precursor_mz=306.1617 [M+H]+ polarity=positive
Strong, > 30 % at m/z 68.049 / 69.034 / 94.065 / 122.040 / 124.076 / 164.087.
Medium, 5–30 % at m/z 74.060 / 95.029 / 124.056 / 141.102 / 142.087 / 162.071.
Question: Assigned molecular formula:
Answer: C16H20FN3O2
Question: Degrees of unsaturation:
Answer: 8
Question: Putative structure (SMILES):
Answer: O=C(NC1CN(C(C)=O)C1)C1CCN(c2ccccc2F)C1
Question: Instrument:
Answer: Bruker timsTOF Pro 2
Question: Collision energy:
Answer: 60 eV
Question: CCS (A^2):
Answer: 161.0
